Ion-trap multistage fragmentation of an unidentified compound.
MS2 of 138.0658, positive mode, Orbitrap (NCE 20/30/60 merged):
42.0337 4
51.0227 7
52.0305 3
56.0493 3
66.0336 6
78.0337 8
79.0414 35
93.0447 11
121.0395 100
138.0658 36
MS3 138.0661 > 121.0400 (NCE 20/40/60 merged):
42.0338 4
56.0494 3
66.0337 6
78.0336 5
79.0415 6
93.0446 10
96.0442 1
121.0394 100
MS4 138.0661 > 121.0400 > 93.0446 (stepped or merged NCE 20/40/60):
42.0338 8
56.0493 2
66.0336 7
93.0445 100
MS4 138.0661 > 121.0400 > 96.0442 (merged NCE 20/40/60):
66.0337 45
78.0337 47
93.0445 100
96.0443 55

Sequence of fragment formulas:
C6H8N3O+ -(H3N)-> C6H5N2O+ -(CO)-> C5H5N2+
{"adduct": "[M+H]+", "formula": "C6H7N3O", "smiles": "c1cnccc1C(=O)NN", "name": "isoniazid"}
